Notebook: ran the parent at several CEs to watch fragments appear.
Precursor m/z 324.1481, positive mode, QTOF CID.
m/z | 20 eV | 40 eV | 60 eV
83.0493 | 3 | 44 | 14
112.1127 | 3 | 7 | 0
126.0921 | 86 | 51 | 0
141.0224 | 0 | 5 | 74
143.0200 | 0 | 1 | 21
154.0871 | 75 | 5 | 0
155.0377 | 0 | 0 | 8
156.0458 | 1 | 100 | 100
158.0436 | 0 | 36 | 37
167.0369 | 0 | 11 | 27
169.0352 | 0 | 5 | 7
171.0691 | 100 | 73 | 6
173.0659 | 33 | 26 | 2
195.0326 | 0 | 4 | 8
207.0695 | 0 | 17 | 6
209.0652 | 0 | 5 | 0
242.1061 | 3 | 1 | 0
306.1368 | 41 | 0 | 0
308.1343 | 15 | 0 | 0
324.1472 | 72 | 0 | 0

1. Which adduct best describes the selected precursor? [M+H]+
2. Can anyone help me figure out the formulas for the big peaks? 306.1368 C16H21ClN3O+, 207.0695 C11H12ClN2+, 171.0691 C8H12ClN2+, 167.0369 C8H8ClN2+, 154.0871 C8H12NO2+, 126.0921 C7H12NO+, 83.0493 C5H7O+
3. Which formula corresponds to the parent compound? C16H22ClN3O2
4. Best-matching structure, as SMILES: C1(C(=O)NC(C)C(=O)Nc2cc(Cl)ccc2N(C)C)CCC1
